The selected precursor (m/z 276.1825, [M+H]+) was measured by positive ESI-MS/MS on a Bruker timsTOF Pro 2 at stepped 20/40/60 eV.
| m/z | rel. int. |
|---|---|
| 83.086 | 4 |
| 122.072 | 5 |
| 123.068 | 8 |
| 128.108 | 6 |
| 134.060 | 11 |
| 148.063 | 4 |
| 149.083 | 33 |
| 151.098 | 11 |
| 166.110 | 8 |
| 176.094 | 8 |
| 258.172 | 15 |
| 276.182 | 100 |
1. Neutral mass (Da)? 275.1746
2. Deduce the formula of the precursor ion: C14H22N5O+
3. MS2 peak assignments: 258.172 C14H20N5+, 176.094 C8H10N5+, 166.110 C7H12N5+, 151.098 C7H11N4+, 149.083 C7H9N4+, 148.063 C6H6N5+, 128.108 C7H14NO+, 123.068 C5H7N4+
4. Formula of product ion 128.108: C7H14NO+
5. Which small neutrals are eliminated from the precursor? H2O (water) to 258.172
6. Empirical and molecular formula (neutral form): C14H21N5O
7. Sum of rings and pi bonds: 7
8. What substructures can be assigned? amide, pyrazole
9. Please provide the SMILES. C1(C(=O)Nc2n[nH]c3c2c(CC)nn3C)CCCCC1
